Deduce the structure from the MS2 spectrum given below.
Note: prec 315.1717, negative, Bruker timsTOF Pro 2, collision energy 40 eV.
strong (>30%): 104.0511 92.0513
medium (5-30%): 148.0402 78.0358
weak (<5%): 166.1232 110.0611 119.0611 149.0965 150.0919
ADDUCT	[M-H]-
FORMULA	C18H24N2O3
SMILES	CC(C)=CC1C(C(=O)NC(Cc2ccncc2)C(=O)O)C1(C)C
NAME	2-{[2,2-dimethyl-3-(2-methylprop-1-en-1-yl)cyclopropyl]formamido}-3-(pyridin-4-yl)propanoic acid
